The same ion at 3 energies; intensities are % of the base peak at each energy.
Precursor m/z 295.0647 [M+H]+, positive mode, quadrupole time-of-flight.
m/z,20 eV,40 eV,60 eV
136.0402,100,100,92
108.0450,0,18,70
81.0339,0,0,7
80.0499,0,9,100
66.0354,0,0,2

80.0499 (C5H6N+) becomes the base peak at high energy, while 136.0402 (C7H6NO2+) holds that role at low energy.
Fragments	136.0402 C7H6NO2+, 80.0499 C5H6N+
Formula	C14H12ClFN2O2
Smiles	Cc1ccc(C(=O)N(C)c2ccc(F)c(Cl)c2)c(=O)[nH]1
